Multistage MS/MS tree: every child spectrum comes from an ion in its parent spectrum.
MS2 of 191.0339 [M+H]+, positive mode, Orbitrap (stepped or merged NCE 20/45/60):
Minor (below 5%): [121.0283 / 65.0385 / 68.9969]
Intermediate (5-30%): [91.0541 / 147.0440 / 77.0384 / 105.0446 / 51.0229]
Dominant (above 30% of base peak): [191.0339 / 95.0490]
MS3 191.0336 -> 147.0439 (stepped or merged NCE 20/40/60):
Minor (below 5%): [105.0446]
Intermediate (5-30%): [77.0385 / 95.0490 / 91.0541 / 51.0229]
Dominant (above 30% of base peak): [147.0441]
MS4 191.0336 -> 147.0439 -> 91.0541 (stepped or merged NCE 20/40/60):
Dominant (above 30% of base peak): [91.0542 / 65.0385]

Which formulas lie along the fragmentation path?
C10H7O4+ -(CO2)-> C9H7O2+ -(C2O2)-> C7H7+
{"formula": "C10H6O4", "class": "Organoheterocyclic compounds > Benzopyrans > 1-benzopyrans", "smiles": "O=C(O)c1cc(=O)c2ccccc2o1", "name": "chromocarb"}
